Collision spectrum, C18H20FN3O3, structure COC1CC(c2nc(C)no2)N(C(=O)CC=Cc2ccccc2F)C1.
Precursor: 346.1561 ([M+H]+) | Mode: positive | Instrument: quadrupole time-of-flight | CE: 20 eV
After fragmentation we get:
peak_list = [
    (68.050,0.06),
    (100.076,1.00),
    (135.061,0.21),
    (163.056,0.17),
    (184.109,0.58),
    (262.124,0.13),
    (346.157,0.57)
]
